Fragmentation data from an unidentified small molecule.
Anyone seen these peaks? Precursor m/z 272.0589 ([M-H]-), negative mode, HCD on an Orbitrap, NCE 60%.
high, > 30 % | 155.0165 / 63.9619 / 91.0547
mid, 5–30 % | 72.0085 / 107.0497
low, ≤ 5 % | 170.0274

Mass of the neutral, [M-H]- basis: 272.0589 + 1.0073 = 273.0662 Da
Candidates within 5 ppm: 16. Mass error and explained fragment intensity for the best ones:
C12H8FN5O2 -0.1 ppm, 65%
C6H16ClN5O3S -0.2 ppm, 84%
C11H15NO5S -3.4 ppm, 100%
Annotation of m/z 91.0547 as C7H7- requires C11H15NO5S; C6H16ClN5O3S cannot supply it.
Best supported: C11H15NO5S, mass error -3.4 ppm, RDBE 5.
The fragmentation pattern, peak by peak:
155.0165 C7H7O2S-, loss of C4H7NO3
91.0547 C7H7-, loss of C4H7NO5S
72.0085 C2H2NO2-, loss of C9H12O3S
63.9619 O2S-, loss of C11H14NO3
Fragment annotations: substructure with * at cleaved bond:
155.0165 *S(=O)(=O)c1ccc(C)cc1
91.0547 *c1ccc(C)cc1
72.0085 *NC(*)C(=O)O
This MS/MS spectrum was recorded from Cc1ccc(S(=O)(=O)NC(C(=O)O)C(C)O)cc1, which has the formula C11H15NO5S.
Because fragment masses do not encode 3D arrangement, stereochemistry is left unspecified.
